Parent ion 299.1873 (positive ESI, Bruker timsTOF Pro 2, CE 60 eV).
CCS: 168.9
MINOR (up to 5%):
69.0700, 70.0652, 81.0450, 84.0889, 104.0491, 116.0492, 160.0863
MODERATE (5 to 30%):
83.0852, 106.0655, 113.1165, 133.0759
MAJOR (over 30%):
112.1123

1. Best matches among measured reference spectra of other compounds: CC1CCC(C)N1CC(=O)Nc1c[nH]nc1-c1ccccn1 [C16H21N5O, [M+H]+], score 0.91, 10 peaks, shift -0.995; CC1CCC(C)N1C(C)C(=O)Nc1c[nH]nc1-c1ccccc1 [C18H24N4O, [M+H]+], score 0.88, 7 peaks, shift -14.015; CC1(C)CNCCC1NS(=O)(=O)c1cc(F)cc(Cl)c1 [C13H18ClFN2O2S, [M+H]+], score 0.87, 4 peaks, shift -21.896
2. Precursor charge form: [M+H]+
3. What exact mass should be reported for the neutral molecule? 298.1794
4. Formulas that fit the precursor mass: C17H22N4O (+2.2 ppm), C16H27ClN2O (-3.9 ppm), C11H24F2N4O3 (-5.4 ppm), C16H26O5 (+6.7 ppm), C14H28F2O2S (+7.4 ppm); 17 CHNOPSFCl formulas within 10 ppm
5. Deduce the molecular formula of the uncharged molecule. C17H22N4O
6. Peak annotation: 160.0863 C9H10N3+, 112.1123 C7H14N+, 106.0655 C7H8N+, 104.0491 C7H6N+, 83.0852 C6H11+
7. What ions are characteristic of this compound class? 70.0652 = pyrrolinium (proline/pyrrolidine immonium)
8. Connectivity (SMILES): CC1CCC(C)N1CC(=O)Nc1c[nH]nc1-c1ccccc1
